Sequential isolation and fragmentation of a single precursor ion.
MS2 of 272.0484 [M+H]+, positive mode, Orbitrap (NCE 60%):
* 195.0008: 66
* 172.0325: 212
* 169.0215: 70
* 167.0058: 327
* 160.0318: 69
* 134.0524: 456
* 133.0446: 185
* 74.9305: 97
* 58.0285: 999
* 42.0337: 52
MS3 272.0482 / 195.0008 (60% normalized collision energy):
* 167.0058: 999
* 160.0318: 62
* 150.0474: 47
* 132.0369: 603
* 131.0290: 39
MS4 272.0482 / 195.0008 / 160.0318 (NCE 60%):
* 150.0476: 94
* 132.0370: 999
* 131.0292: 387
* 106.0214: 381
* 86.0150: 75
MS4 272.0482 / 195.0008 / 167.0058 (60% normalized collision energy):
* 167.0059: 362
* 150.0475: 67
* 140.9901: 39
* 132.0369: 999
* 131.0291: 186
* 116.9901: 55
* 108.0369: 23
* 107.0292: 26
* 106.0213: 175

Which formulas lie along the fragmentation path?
C12H12ClFNO3+, minus C2H7NO2 gives C10H5ClFO+, minus Cl gives C10H5FO+
C12H12ClFNO3+, minus C2H7NO2 gives C10H5ClFO+, minus CO gives C9H5ClF+
{"formula": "C12H11ClFNO3", "name": "2-(4-chloro-3-fluorophenyl)-1-methyl-5-oxopyrrolidine-3-carboxylic acid", "smiles": "CN1C(=O)CC(C(=O)O)C1c1ccc(Cl)c(F)c1"}
